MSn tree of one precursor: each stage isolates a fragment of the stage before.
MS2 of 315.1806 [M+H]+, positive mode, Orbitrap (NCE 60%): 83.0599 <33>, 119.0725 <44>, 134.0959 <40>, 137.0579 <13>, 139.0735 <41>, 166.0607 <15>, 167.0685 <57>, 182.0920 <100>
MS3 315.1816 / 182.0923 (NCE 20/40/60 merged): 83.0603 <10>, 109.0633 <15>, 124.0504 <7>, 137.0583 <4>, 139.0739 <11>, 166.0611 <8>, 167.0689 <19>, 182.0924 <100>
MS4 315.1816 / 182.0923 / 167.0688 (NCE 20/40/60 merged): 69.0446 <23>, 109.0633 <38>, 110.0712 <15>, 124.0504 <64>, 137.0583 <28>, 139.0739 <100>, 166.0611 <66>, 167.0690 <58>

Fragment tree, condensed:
C17H23N4O2+, minus C9H11N gives C8H12N3O2+, minus CH3 gives C7H9N3O2+
{"formula": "C17H22N4O2", "smiles": "COc1cc(OC)nc(N2CCN(c3cccc(C)c3)CC2)n1"}
